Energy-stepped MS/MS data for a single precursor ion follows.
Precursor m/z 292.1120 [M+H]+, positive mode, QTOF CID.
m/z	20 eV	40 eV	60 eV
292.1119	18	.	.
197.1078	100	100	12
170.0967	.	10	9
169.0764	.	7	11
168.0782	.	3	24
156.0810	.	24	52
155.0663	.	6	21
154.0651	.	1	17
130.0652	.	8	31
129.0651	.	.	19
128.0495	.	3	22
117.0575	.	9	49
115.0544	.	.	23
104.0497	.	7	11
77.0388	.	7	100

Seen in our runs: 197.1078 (C13H13N2+) tops the low-energy scan, 77.0388 (C6H5+) tops the high-energy scan.
fragments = 197.1078 C13H13N2+, 169.0764 C11H9N2+, 154.0651 C11H8N+, 104.0497 C7H6N+, 77.0388 C6H5+
formula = C14H17N3O2S
name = N-({1-phenyl-1H,4H,5H,6H-cyclopenta[c]pyrazol-3-yl}methyl)methanesulfonamide
smiles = CS(=O)(=O)NCc1nn(-c2ccccc2)c2c1CCC2
